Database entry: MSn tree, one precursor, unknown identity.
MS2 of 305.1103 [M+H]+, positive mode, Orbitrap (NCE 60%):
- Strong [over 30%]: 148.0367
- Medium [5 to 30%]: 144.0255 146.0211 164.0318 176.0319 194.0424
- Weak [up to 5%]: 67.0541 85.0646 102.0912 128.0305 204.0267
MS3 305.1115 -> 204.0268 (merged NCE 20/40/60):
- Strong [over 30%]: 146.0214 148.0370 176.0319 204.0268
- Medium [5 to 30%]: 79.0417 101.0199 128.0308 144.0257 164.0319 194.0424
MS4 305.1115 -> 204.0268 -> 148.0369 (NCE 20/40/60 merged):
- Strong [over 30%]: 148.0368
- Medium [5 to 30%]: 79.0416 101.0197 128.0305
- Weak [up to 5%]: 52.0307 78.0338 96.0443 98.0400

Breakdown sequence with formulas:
C13H16F3N2O3+ -(C5H11NO)-> C8H5F3NO2+ -(C2O2)-> C6H5F3N+
Write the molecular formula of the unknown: C13H15F3N2O3. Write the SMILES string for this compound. O=C(Cn1cccc(C(F)(F)F)c1=O)NCC1CCCO1.
